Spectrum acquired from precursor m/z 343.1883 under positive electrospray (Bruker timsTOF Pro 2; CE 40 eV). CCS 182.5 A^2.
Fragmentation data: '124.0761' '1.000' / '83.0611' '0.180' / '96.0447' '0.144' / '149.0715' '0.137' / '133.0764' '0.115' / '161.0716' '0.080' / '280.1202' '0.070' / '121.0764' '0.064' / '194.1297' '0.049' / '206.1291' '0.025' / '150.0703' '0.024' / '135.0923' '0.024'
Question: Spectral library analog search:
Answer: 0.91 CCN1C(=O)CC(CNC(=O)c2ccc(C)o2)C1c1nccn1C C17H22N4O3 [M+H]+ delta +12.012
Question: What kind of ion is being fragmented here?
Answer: [M+H]+
Question: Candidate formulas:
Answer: C17H22N6O2 (+1.8 ppm), C22H27FS (-2.1 ppm), C17H30N2OS2 (+3.1 ppm), C16H29F3O2S (-8.8 ppm), C12H20F2N10 (-8.8 ppm); 46 CHNOPSFCl formulas within 10 ppm
Question: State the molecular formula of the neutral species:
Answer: C17H22N6O2
Question: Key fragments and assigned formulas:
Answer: 280.1202 C15H14N5O+; 161.0716 C9H9N2O+; 149.0715 C8H9N2O+; 133.0764 C8H9N2+; 124.0761 C7H10NO+; 121.0764 C7H9N2+; 96.0447 C5H6NO+; 83.0611 C4H7N2+
Question: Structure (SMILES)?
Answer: n1(C)ccnc1C1C(CNC(=O)c2cnc(C)cn2)CC(=O)N1CC
